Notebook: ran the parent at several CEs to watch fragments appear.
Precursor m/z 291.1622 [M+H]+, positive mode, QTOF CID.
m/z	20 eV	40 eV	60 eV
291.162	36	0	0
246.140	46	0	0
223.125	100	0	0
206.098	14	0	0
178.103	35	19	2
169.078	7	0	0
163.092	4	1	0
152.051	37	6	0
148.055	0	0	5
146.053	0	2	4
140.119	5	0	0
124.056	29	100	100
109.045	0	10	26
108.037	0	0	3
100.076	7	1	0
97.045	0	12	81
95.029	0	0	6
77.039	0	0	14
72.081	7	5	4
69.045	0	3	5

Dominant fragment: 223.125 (C12H16FN2O+) at low energy, 124.056 (C7H7FN+) at high energy.
fragments	246.140 C14H17FN3+, 223.125 C12H16FN2O+, 206.098 C12H13FNO+, 178.103 C11H13FN+, 152.051 C8H7FNO+, 124.056 C7H7FN+, 109.045 C7H6F+, 97.045 C6H6F+
formula	C15H19FN4O
smiles	CC(NC(C(N)=O)c1ccc(F)cc1)C(C)n1cccn1
